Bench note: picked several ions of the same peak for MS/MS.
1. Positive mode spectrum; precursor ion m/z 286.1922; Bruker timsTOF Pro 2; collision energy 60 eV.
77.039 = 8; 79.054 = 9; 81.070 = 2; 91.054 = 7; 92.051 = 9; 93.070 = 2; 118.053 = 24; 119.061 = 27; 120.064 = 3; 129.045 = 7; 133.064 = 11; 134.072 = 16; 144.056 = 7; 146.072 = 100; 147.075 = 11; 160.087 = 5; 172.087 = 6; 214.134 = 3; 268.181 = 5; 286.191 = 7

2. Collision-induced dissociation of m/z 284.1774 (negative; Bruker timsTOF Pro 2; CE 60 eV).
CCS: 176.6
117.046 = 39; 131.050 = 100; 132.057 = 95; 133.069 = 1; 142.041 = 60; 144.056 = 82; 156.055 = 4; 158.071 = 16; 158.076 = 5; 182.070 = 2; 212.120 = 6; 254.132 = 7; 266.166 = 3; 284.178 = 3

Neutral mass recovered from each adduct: 285.1849 from 286.1922 as [M+H]+, 285.1847 from 284.1774 as [M-H]-.
Formula	C17H23N3O
Fragments	from the [M+H]+ precursor, 146.072 C8H8N3+; 134.072 C7H8N3+; 119.061 C7H7N2+; 118.053 C7H6N2+; 79.054 C6H7+
Smiles	OC1CCC2(CC1)CCN(c1nc3ccccc3[nH]1)CC2
Name	3-(1H-1,3-benzodiazol-2-yl)-3-azaspiro[5.5]undecan-9-ol
